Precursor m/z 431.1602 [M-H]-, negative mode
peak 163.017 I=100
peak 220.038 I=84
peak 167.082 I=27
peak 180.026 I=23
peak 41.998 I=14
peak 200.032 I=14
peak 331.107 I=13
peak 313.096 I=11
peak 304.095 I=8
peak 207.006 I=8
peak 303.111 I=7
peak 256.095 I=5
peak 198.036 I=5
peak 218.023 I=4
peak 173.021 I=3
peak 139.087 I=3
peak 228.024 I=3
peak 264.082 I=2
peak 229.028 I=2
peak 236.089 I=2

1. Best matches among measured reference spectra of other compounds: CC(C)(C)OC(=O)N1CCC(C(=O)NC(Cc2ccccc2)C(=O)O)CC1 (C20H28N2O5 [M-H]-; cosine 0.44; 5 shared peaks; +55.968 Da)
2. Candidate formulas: C20H24F4N2O4 (+0.6 ppm), C18H29N2O8P (+3.1 ppm), C31H22F2 (-3.4 ppm), C20H27ClF6O (+4.7 ppm), C27H26FO2P (+4.7 ppm); 96 CHNOPSFCl formulas within 5 ppm
3. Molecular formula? C20H24F4N2O4
4. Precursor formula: C20H23F4N2O4-
5. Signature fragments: 41.998 = cyanate
6. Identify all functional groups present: amide; ketone; carbamate; benzene ring; piperidine; trifluoromethyl; aryl fluoride
7. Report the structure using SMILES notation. CC(C)(C)OC(=O)N1CCC(C(=O)NCC(=O)c2ccc(F)c(C(F)(F)F)c2)CC1
8. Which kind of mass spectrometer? Orbitrap ID-X
9. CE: 60% (normalized)
